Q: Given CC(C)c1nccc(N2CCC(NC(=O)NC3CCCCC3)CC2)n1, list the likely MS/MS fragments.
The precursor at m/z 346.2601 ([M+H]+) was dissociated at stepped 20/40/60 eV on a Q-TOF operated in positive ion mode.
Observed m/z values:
	346.262 (1.00) "C19H32N5O+"
	247.157 (0.95) "C13H19N4O+"
	204.150 (0.21) "C12H18N3+"
	150.103 (0.18) "C8H12N3+"
	221.177 (0.08) "C12H21N4+"
	231.125 (0.06) "C12H15N4O+"
	232.132 (0.04) "C12H16N4O+"
	124.052 (0.04)
	150.067 (0.03)
	176.119 (0.02) "C10H14N3+"
Ion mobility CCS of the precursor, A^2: 197.7
